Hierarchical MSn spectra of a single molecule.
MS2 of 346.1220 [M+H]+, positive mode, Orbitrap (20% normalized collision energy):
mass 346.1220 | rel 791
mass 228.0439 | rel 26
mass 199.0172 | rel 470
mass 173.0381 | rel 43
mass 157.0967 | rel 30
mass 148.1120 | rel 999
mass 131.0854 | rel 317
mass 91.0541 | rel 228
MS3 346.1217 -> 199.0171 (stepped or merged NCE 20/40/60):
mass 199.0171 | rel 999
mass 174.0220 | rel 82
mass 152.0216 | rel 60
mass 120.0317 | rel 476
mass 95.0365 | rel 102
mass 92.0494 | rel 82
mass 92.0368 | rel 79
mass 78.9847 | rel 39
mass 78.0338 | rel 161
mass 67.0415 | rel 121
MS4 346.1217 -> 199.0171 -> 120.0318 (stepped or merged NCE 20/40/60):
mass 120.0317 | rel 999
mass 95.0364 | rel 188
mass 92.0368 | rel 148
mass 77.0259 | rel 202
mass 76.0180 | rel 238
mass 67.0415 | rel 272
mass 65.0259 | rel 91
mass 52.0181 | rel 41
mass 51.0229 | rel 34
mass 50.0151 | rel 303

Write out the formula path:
C17H20N3O3S+ -(C10H13N)-> C7H7N2O3S+ -(CH3O2S)-> C6H4N2O+
1. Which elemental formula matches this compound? C17H19N3O3S
2. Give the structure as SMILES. CC1(c2ccccc2)CN(C(=O)Nc2ccc(S(C)(=O)=O)cn2)C1
